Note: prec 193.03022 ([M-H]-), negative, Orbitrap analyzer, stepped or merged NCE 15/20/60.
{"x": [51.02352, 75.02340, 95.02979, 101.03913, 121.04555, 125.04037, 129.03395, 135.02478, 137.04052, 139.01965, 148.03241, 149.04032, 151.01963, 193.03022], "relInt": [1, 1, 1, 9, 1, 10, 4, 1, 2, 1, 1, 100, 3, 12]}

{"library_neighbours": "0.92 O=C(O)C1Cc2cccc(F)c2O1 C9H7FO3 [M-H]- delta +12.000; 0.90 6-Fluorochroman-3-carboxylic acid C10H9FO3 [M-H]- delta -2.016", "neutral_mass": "194.0379", "formula": "C10H7FO3", "groups": "carboxylic acid; benzene ring; furan; aryl fluoride", "smiles": "O=C(O)Cc1coc2cc(F)ccc12", "name": "2-(6-fluoro-1-benzofuran-3-yl)acetic acid"}
